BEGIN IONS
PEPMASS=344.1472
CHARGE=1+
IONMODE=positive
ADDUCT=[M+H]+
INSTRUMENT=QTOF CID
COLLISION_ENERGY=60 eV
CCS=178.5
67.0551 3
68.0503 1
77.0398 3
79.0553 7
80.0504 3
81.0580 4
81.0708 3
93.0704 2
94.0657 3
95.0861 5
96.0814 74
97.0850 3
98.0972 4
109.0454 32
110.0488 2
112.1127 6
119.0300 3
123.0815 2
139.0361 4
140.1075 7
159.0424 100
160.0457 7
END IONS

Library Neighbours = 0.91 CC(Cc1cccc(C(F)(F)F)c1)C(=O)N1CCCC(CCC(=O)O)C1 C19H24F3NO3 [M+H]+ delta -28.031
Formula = C17H20F3NO3
Smiles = O=C(O)CC1CCCN(C(=O)Cc2ccc(C(F)(F)F)cc2)CC1
